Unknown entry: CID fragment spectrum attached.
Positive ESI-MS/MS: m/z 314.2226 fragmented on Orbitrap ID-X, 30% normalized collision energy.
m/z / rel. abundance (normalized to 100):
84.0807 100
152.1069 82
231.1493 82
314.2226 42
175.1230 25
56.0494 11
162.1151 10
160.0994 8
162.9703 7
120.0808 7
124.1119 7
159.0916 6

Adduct [M+H]+ -> M = 314.2226 - 1.0073 = 313.2153 Da
5 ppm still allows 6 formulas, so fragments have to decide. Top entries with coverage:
C19H27N3O -0.3 ppm, 98%
C9H25F2N9O +1.0 ppm, 68%
C16H28FN3O2 -3.9 ppm, 63%
The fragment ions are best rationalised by C19H27N3O (delta -0.3 ppm, RDBE 8).
Assign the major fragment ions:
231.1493 C14H19N2O+, loss of C5H9N
175.1230 C11H15N2+, loss of C8H13NO
162.1151 C10H14N2+, loss of C9H14NO
160.0994 C10H12N2+, loss of C9H16NO
152.1069 C9H14NO+, loss of C10H14N2
124.1119 C8H14N+, loss of C11H14N2O
120.0808 C8H10N+, loss of C11H18N2O
84.0807 C5H10N+, loss of C14H18N2O; tetrahydropyridinium (piperidine type)
56.0494 C3H6N+, loss of C16H22N2O
The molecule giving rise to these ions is C(#CCN1CCN(c2ccccc2)CC1)COC1CCNCC1 (C19H27N3O).
